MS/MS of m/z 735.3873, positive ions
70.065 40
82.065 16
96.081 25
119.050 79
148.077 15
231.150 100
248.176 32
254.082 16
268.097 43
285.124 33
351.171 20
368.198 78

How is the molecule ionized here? [2M+H]+
Q: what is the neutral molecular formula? C21H25N3O3
Write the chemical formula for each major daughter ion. 368.198 C21H26N3O3+, 351.171 C21H23N2O3+, 285.124 C16H17N2O3+, 268.097 C16H14NO3+, 231.150 C14H19N2O+, 119.050 C8H7O+, 96.081 C6H10N+, 70.065 C4H8N+
Functional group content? amide, secondary amine, benzene ring, piperidine
SMILES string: C1CC(NC)CCN1C(=O)c1cccc(COc2ccccc2C(N)=O)c1
Which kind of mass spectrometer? Bruker timsTOF Pro 2
Collision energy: 60 eV
CCS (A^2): 261.2
